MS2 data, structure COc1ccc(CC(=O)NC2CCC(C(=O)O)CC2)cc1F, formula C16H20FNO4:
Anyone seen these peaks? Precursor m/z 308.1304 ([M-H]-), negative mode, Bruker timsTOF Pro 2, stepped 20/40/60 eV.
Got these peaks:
MZ	Int.	annotation
124.033	0.17	C7H5FO-
139.055	0.03
142.087	0.81	C7H12NO2-
168.067	0.03	C8H10NO3-
178.065	0.02
262.108	1.00	C14H16NO4-
308.130	0.70	C16H19FNO4-
